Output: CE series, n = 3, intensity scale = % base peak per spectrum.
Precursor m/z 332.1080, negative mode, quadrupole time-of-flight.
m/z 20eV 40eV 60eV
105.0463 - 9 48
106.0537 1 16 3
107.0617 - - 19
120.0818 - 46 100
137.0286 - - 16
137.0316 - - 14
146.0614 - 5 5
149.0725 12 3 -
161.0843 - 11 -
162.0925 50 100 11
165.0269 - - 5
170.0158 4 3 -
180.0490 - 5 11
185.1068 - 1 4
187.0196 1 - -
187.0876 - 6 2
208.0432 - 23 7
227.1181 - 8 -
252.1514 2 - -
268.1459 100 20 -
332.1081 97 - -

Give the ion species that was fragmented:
[M-H]-
Fragment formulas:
208.0432 C10H10NO2S-; 180.0490 C9H10NOS-; 162.0925 C10H12NO-; 161.0843 C10H11NO-; 137.0316 C7H7NS-; 120.0818 C8H10N-; 107.0617 C6H7N2-; 106.0537 C6H6N2-
What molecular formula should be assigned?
C16H19N3O3S
Annotated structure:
S(=O)(=O)(Nc1ccc(C)cn1)c1c(C)cc(NC(C)=O)cc1C
